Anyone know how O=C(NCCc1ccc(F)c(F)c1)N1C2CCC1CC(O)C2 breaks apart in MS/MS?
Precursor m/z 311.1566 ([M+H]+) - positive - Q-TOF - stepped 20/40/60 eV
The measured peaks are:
mass/charge: 77.0395 84.0817 91.0550 93.0707 101.0389 128.1076 141.0520 154.0868 311.1571
Relative: 0.08 0.07 0.10 0.19 0.02 0.40 0.05 0.06 1.00
assignment: - [C5H10N+] - - [C8H5+] [C7H14NO+] [C8H7F2+] [C8H12NO2+] [C16H21F2N2O2+]
